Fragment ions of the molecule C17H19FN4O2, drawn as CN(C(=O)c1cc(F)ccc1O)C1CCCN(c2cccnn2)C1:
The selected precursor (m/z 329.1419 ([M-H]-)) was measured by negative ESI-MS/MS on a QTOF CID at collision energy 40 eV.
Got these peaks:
94.0409 30 C4H4N3-
110.0174 5
111.0250 62 C6H4FO-
138.0124 4
153.0364 4 C8H6FO2-
167.0391 3
168.0467 100 C8H7FNO2-
189.0602 2
191.1305 2 C10H15N4-
204.0833 2 C12H11FNO-
222.0938 3 C12H13FNO2-
329.1415 2 C17H18FN4O2-
